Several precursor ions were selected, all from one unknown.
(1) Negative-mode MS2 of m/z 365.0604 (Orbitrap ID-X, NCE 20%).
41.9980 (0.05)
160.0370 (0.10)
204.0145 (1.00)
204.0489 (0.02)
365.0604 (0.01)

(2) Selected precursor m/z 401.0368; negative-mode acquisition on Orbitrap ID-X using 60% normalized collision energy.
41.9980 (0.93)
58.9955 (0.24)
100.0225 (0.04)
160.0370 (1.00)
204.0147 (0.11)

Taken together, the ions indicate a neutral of 366.0677 from 365.0604 as [M-H]-, 366.0674 from 401.0368 as [M+Cl]-.
FORMULA: C14H17F3N2O2S2
FRAGMENTS: from the [M+Cl]- precursor, 100.0225 C4H6NS-; 58.9955 C2H3S-; 41.9980 CNO-
SMILES: O=C(NCC1(O)CSCCSC1)Nc1ccc(C(F)(F)F)cc1
